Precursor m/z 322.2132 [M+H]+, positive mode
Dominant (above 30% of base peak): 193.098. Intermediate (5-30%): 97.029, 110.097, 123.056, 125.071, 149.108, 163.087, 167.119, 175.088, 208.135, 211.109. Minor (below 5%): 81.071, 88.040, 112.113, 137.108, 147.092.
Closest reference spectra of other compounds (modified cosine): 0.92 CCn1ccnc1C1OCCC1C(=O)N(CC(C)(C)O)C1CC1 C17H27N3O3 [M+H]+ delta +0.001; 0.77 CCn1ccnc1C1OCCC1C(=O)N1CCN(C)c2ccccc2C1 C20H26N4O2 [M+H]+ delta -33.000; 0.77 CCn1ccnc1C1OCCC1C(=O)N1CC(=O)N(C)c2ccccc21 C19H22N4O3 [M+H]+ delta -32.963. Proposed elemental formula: C17H27N3O3. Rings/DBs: 6. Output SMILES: CCn1ccnc1C1OCCC1C(=O)N(C)CC1(O)CCCC1. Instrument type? Bruker timsTOF Pro 2. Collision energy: 40 eV. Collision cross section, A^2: 174.3.
